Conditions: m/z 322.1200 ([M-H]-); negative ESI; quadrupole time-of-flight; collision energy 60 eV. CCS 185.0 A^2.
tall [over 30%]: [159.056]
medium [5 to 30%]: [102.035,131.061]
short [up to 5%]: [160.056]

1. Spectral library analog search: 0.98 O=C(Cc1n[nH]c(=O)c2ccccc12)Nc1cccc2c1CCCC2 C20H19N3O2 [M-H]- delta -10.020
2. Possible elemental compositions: C18H17N3O3 (+0.9 ppm), C15H24ClF2NS (-4.1 ppm), C14H23ClFNO4 (-8.3 ppm), C14H13N9O (+9.2 ppm); 44 CHNOPSFCl formulas within 10 ppm
3. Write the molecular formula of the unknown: C18H17N3O3
4. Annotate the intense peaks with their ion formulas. 159.056 C9H7N2O-, 131.061 C8H7N2-, 102.035 C7H4N-
5. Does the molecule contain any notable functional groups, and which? amide, benzene ring
6. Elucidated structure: CCOc1ccc(NC(=O)Cc2n[nH]c(=O)c3ccccc23)cc1
